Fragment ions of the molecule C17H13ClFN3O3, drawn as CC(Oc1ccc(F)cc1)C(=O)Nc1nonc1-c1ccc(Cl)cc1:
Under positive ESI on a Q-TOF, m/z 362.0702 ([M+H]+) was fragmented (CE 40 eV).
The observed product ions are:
strong (>30%): 95.029 [C6H4F+] 109.045 [C7H6F+] 111.061 [C7H8F+] 139.056 [C8H8FO+]
medium (5-30%): 91.054 [C7H7+] 111.000 [C6H4Cl+] 119.050 154.006 163.006 [C8H4ClN2+] 177.022 178.022 179.001 [C8H4ClN2O+] 186.067 192.045 222.043 [C10H9ClN3O+]
